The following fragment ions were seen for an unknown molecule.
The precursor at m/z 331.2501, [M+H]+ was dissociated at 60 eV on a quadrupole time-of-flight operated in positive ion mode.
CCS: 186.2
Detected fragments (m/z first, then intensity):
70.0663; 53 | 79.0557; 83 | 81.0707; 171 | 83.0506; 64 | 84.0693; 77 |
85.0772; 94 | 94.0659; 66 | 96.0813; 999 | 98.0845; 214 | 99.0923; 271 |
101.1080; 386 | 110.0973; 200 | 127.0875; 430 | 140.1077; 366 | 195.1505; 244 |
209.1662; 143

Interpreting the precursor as [M+H]+ gives M = 331.2501 - 1.0073, i.e. 330.2428 Da.
Considering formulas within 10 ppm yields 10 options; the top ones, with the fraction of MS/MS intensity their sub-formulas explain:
C16H31FN4O2 -0.9 ppm, 93%
C17H35N2O2P -2.4 ppm, 90%
C19H30N4O +2.6 ppm, 90%
C16H34N4OS -7.6 ppm, 90%
Coverage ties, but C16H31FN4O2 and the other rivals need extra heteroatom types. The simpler C19H30N4O is right (+2.6 ppm; RDBE 7).
Fragment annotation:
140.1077 C8H14NO+, loss of C11H17N3
127.0875 C6H11N2O+, loss of C13H20N2
101.1080 C5H13N2+, loss of C14H18N2O
99.0923 C5H11N2+, loss of C14H20N2O
96.0813 C6H10N+, loss of C13H21N3O
Confirmed: CN1CCN(C(=O)CC2CCN(CCc3ccccn3)CC2)CC1 (C19H30N4O).
